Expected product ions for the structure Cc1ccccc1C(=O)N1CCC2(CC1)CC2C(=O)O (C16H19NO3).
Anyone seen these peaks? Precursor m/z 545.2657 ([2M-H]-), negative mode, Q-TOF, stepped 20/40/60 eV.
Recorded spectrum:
272.1300,100 <C16H18NO3->; 228.1395,11 <C15H18NO->; 212.1083,3 <C14H14NO->; 91.0560,2 <C7H7->
Ion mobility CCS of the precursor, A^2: 232.7
